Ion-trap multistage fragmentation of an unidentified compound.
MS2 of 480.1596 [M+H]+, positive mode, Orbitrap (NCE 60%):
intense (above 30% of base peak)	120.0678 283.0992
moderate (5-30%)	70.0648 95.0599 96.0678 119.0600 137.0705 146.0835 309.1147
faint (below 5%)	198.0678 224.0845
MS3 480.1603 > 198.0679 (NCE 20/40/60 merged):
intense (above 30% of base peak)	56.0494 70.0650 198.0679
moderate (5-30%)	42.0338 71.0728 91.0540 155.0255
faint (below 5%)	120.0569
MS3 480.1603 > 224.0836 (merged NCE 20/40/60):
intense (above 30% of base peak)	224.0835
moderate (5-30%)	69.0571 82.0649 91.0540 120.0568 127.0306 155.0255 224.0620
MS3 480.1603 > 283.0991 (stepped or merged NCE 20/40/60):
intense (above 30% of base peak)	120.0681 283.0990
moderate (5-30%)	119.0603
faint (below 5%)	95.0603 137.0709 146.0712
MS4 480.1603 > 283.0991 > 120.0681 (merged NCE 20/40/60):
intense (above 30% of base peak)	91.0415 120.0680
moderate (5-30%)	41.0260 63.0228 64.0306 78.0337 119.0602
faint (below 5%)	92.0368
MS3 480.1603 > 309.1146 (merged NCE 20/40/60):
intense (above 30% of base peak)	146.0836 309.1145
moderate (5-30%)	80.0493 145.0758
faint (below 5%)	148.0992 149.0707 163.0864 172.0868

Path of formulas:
C25H24ClFN5O2+ -(C15H11FN4O)-> C10H13ClNO+
C25H24ClFN5O2+ -(C13H9FN4O)-> C12H15ClNO+
C25H24ClFN5O2+ -(C10H12ClNO)-> C15H12FN4O+ -(C8H4FN2O)-> C7H8N2+
C25H24ClFN5O2+ -(C8H10ClNO)-> C17H14FN4O+
{"formula": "C25H23ClFN5O2", "smiles": "c1(N2CCN(CCOc3ccc(Cl)cc3)CC2)ccc(-c2nc(-c3cccc(F)c3)no2)cn1"}
